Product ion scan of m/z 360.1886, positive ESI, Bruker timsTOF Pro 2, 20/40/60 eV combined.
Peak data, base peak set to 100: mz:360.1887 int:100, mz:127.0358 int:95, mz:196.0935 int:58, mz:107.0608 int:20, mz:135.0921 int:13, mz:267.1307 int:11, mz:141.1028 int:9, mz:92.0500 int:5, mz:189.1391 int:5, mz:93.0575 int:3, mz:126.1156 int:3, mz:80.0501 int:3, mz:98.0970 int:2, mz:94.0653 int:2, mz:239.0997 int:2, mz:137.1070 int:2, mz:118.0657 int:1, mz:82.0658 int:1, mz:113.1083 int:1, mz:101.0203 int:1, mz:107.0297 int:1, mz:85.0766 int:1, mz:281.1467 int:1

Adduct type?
[M+H]+
What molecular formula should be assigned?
C20H23F2N3O
Output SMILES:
CCN(Cc1ccccn1)C1CCCN(Cc2ccc(F)cc2F)C1=O
